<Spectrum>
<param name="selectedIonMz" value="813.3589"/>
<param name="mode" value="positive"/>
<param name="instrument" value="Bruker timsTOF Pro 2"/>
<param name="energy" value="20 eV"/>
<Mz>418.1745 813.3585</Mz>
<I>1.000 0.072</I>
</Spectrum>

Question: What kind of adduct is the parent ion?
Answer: [2M+Na]+
Question: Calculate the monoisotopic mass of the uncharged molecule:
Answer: 395.1845
Question: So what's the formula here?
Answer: C22H25N3O4
Question: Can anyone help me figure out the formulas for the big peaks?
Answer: 418.1745 C22H25N3NaO4+
Question: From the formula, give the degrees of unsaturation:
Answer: 12
